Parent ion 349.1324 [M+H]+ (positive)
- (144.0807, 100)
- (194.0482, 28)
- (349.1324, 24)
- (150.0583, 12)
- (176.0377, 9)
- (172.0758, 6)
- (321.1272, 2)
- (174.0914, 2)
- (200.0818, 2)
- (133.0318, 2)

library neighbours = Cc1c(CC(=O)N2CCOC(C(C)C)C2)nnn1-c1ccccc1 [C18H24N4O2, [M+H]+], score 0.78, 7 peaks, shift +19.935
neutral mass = 348.1256
candidate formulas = C14H22F2N4S2 (-0.8 ppm), C16H20N4O3S (-1.4 ppm), C10H23Cl2FN6O2 (+2.2 ppm), C17H21N2O4P (+3.5 ppm), C10H25ClN4O5S (+4.9 ppm); 43 CHNOPSFCl formulas within 5 ppm
formula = C16H20N4O3S
precursor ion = C16H21N4O3S+
groups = amide, sulfone, benzene ring, pyrrolidine
smiles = Cc1c(CC(=O)N2CCC(S(C)(=O)=O)C2)nnn1-c1ccccc1
instrument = Orbitrap ID-X
collision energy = NCE 20%
